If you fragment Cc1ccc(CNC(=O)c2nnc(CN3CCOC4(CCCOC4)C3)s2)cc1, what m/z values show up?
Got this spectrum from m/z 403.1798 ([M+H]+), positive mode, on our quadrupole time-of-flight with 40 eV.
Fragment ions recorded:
LARGE (>30%):
170.119
MEDIUM (5-30%):
100.076 86.060
SMALL (<5%):
71.050
